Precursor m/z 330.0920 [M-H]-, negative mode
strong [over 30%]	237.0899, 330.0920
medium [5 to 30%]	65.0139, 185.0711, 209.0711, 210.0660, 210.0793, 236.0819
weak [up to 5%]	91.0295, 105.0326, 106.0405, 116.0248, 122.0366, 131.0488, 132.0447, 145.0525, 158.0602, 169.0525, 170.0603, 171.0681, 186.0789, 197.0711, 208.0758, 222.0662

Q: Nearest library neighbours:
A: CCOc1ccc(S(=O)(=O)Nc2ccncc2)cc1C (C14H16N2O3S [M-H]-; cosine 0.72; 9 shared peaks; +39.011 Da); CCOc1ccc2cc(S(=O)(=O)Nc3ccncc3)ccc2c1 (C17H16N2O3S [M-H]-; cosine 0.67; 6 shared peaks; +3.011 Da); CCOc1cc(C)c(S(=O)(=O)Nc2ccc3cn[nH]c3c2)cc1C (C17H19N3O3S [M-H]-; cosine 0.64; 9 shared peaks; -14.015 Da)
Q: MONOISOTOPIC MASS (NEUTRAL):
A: 331.0991
Q: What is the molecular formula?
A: C16H17N3O3S
Q: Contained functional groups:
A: sulfonamide, benzene ring, pyridine, pyrazole
Q: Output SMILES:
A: CCOc1ccc(S(=O)(=O)Nc2ccn3nccc3c2)cc1C
Q: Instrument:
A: Orbitrap ID-X
Q: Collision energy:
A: NCE 20/45/60 merged
